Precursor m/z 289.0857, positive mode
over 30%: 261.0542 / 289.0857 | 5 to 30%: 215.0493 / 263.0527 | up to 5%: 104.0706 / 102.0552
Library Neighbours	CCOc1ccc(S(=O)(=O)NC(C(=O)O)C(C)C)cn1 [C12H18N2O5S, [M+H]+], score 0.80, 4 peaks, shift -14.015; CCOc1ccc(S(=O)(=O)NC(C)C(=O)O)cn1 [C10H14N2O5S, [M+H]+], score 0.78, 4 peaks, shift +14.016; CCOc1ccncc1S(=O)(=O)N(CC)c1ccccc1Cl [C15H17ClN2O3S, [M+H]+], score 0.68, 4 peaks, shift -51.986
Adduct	[M+H]+
Neutral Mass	288.0780
Formula	C11H16N2O5S
Fragments	261.0542 C9H13N2O5S+, 215.0493 C8H11N2O3S+, 104.0706 C4H10NO2+
Neutral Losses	C2H4 (ethylene) to 261.0542
Smiles	O(CC)c1ccc(S(=O)(=O)N(C)C(C)C(=O)O)cn1
Instrument	Bruker timsTOF Pro 2
Collision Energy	20 eV
Ccs	161.7
